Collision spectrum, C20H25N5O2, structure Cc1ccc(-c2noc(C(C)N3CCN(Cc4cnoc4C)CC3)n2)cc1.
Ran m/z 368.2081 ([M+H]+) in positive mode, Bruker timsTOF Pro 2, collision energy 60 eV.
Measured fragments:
mz 68.0501 intens 48 = C4H6N+; mz 70.0656 intens 12 = C4H8N+; mz 82.0655 intens 13 = C5H8N+; mz 83.0610 intens 16 = C4H7N2+; mz 84.0689 intens 21 = C4H8N2+; mz 84.0814 intens 69 = C5H10N+; mz 94.0661 intens 6 = C6H8N+; mz 96.0451 intens 100 = C5H6NO+; mz 96.0808 intens 8 = C6H10N+; mz 97.0768 intens 42 = C5H9N2+; mz 111.0924 intens 28 = C6H11N2+; mz 112.0998 intens 24 = C6H12N2+; mz 113.1078 intens 75 = C6H13N2+; mz 125.1082 intens 9 = C7H13N2+; mz 165.1033 intens 6 = C9H13N2O+; mz 208.1450 intens 17 = C11H18N3O+
